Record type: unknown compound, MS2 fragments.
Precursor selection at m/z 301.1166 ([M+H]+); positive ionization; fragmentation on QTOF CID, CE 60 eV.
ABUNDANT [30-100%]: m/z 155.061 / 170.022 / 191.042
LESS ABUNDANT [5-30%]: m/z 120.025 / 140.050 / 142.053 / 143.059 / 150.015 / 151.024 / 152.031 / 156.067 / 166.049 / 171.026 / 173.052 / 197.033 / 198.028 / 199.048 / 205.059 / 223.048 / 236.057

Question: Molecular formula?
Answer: C14H15F3N2O2
Question: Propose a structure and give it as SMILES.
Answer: COC1CC(CO)N(c2ccc(C#N)c(C(F)(F)F)c2)C1
